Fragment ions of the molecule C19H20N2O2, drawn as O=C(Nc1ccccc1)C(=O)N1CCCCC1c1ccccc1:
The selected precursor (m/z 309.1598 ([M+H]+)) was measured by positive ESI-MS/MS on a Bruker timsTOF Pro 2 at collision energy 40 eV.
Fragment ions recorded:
188.107 (33), 170.096 (17), 145.102 (40), 120.044 (18), 117.070 (49), 94.065 (33), 91.055 (100), 77.039 (18)
CCS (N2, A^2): 171.2
